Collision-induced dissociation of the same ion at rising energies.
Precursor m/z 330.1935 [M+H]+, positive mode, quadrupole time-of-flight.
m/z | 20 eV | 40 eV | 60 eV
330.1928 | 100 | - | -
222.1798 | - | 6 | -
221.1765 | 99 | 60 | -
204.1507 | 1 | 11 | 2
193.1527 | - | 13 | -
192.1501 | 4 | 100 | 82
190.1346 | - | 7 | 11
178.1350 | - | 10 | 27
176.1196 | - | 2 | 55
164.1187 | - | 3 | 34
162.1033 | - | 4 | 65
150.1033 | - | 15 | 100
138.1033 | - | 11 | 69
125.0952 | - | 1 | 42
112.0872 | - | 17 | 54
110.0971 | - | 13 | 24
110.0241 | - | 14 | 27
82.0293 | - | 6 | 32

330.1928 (C17H24N5O2+) rules the low-energy spectrum, and 150.1033 (C8H12N3+) rules the high-energy one.
Product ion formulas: 221.1765 C12H21N4+; 204.1507 C12H18N3+; 192.1501 C11H18N3+; 190.1346 C11H16N3+; 178.1350 C10H16N3+; 176.1196 C10H14N3+; 164.1187 C9H14N3+; 162.1033 C9H12N3+
Molecular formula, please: C17H23N5O2
Predicted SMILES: n1[nH]c(C2CN(C(=O)Cc3ccon3)CC2C2CC2)nc1C(C)C
